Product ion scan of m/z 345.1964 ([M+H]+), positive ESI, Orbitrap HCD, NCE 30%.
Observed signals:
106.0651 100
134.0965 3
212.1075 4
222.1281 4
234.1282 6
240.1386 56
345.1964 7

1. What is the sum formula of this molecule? C23H24N2O
2. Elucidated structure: CC(CCc1ccccn1)(CCc1ccccn1)C(=O)c1ccccc1
